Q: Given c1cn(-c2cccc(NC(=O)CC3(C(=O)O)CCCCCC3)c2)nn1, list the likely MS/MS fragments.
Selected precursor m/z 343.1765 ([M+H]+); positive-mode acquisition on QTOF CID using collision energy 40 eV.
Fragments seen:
201.078(100%), 95.086(100%), 159.057(96%), 116.050(86%), 187.062(76%), 133.077(75%), 161.082(71%), 325.168(62%), 269.166(50%), 92.051(40%), 131.061(38%), 227.155(26%), 109.102(25%), 93.071(24%), 160.075(19%), 297.171(14%), 119.086(13%), 91.055(12%)
